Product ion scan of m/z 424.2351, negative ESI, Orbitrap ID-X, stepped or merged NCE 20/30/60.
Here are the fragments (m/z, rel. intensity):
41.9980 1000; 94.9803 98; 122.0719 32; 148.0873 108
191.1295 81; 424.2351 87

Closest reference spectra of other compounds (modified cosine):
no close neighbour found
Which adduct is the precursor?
[M-H]-
Molecule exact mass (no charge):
425.2427
Candidate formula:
C23H31N5O3
Exercise: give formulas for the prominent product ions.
191.1295 C10H15N4-, 148.0873 C8H10N3-, 41.9980 CNO-
Propose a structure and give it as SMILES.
COc1ccccc1CC(C)CC(=O)N1CCN(c2nnc(C)c(C)c2C(N)=O)CC1
